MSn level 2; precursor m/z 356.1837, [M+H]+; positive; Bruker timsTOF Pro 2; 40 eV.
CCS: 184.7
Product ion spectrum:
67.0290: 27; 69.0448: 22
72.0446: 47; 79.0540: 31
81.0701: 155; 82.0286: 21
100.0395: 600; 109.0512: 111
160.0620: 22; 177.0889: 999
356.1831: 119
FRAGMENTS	177.0889 C7H9N6+, 109.0512 C4H5N4+, 100.0395 C4H6NO2+, 81.0701 C6H9+, 72.0446 C3H6NO+
FORMULA	C17H21N7O2
GROUPS	imide; pyrazole; pyrimidine
SMILES	Nc1nc(NC2CCC(N3C(=O)CCC3=O)CC2)cc(-n2cccn2)n1
